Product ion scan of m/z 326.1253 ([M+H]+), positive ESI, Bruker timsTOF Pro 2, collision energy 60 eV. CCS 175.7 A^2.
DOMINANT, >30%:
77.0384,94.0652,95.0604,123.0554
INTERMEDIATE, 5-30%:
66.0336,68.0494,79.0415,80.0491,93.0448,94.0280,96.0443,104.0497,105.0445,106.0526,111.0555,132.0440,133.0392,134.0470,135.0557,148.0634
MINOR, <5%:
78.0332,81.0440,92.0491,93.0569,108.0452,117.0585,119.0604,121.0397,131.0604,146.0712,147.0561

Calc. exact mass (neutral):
325.1175
Which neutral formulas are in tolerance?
C16H15N5O3 (+1.6 ppm), C13H19N5O3S (-8.7 ppm), C10H19F4NO6 (+9.8 ppm); 45 CHNOPSFCl formulas within 10 ppm
Molecular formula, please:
C16H15N5O3
Major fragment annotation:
123.0554 C6H7N2O+; 105.0445 C6H5N2+; 95.0604 C5H7N2+; 94.0652 C6H8N+; 77.0384 C6H5+
Unsaturation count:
12
Substructure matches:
amide; benzene ring
Identify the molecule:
2-{5-[(3-methyl-6-oxo-1,6-dihydropyridazin-1-yl)methyl]-1,2,4-oxadiazol-3-yl}-N-phenylacetamide
Tentative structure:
Cc1ccc(=O)n(Cc2nc(CC(=O)Nc3ccccc3)no2)n1
